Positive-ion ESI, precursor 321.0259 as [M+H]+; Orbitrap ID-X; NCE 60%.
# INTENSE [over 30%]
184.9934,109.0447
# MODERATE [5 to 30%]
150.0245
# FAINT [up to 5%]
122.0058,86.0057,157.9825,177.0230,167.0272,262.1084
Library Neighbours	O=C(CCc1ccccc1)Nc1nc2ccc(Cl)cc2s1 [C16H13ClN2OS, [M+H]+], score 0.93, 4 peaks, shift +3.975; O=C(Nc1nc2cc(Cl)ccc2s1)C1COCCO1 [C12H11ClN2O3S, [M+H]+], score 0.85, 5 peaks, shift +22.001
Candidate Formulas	C15H10ClFN2OS (-0.1 ppm), C10H7F3N4O3S (-1.5 ppm), C8H14Cl2N2O7 (+2.6 ppm); 45 CHNOPSFCl formulas within 5 ppm
Formula	C15H10ClFN2OS
Fragments	184.9934 C7H6ClN2S+; 150.0245 C7H6N2S+; 109.0447 C7H6F+
Diagnostic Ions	109.0447 = fluorobenzyl
Rdbe	11
Smiles	O=C(Cc1ccc(F)cc1)Nc1nc2c(Cl)cccc2s1
